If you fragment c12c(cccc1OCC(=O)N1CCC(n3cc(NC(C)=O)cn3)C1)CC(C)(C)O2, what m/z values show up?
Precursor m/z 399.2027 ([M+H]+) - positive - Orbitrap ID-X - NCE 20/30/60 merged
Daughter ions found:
68.0490   0.09
69.0568   0.12
70.0647   0.14
82.0647   0.07
94.0646   0.05
96.0439   0.07
111.0674   0.23
135.0436   0.09
155.0486   0.08
177.0910   0.02
195.1240   0.09
256.1330   0.45
381.1928   1.00
399.2046   0.13
